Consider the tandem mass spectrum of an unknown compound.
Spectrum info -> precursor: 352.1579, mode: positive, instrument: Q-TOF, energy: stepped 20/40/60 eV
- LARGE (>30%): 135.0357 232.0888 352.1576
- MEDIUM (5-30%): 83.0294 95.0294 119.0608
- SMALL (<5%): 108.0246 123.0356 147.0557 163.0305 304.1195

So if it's [M+H]+, the molecule itself is 352.1579 - 1.0073 = 351.1506 Da.
We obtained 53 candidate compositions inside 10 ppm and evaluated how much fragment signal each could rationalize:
C16H19F2N5O2 -0.2 ppm, 100%
C17H23FN3O2P -1.6 ppm, 100%
C19H18FN5O +3.1 ppm, 100%
C19H18FN5O or C16H19F2N5O2? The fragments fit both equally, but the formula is C19H18FN5O (+3.1 ppm, RDBE 13).
Fragment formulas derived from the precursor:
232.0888 C12H11FN3O+, loss of C7H8N2
119.0608 C7H7N2+, loss of C12H12FN3O
95.0294 C6H4F+, loss of C13H15N5O
The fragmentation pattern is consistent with c1(C(=O)N2CCc3cnccc32)nc(CCC)n(-c2ccccc2F)n1, formula C19H18FN5O.
